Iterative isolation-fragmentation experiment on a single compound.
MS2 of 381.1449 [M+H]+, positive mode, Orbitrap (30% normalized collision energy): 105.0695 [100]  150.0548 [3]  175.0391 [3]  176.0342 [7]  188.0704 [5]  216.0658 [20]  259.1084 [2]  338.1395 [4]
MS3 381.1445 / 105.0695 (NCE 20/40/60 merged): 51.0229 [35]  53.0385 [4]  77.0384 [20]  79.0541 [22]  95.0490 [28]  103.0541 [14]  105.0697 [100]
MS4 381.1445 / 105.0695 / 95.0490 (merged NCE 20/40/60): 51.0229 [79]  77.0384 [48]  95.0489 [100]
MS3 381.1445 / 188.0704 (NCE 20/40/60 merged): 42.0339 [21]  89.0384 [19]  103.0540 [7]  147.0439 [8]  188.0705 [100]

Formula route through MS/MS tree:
C21H21N2O5+, minus C13H12N2O5 gives C8H9+
C21H21N2O5+, minus C10H11NO3 gives C11H10NO2+
Elemental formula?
C21H20N2O5
Compound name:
2-phenylethyl 4-(1,3-benzodioxol-5-yl)-6-methyl-2-oxo-1,2,3,4-tetrahydropyrimidine-5-carboxylate
Predicted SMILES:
CC1=C(C(=O)OCCc2ccccc2)C(c2ccc3c(c2)OCO3)NC(=O)N1
